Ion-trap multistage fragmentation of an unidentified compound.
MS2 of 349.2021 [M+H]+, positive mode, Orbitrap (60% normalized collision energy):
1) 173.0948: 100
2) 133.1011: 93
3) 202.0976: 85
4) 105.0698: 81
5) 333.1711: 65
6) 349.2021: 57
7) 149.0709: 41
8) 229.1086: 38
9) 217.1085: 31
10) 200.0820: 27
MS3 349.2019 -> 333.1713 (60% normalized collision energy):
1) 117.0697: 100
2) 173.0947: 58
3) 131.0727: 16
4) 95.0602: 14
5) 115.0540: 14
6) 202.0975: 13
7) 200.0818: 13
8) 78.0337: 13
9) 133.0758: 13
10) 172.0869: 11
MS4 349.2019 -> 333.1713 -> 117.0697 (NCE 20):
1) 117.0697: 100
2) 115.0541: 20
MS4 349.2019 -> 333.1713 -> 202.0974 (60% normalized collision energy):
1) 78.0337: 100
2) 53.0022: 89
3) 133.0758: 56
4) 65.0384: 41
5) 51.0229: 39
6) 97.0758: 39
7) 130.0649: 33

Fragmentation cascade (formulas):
C21H25N4O+ -(CH4)-> C20H21N4O+ -(C11H12N4O)-> C9H9+
C21H25N4O+ -(CH4)-> C20H21N4O+ -(C9H9N)-> C11H12N3O+
Q: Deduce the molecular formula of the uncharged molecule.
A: C21H24N4O
Q: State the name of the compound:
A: 6-(3,5-DIMETHYL-1H-PYRAZOL-1-YL)-N-{[4-(PROPAN-2-YL)PHENYL]METHYL}PYRIDINE-3-CARBOXAMIDE
Q: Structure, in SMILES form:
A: Cc1cc(C)n(-c2ccc(C(=O)NCc3ccc(C(C)C)cc3)cn2)n1
